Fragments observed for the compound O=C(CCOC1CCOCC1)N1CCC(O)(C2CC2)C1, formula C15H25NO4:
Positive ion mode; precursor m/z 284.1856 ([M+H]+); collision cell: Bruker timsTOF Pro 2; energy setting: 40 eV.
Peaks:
(81.0702,7),
(93.0701,8),
(110.0967,100),
(122.0970,4),
(136.0752,2),
(140.1077,5),
(164.1076,8),
(182.1179,50),
(212.1292,2)
